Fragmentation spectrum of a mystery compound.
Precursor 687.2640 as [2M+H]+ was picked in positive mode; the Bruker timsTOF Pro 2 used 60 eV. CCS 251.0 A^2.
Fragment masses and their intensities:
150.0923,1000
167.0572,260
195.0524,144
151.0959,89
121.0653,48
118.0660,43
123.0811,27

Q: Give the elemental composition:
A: C16H17N5O4
Q: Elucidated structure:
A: COc1cccc(CC(N)c2nc(-c3cn(C)c(=O)[nH]c3=O)no2)c1
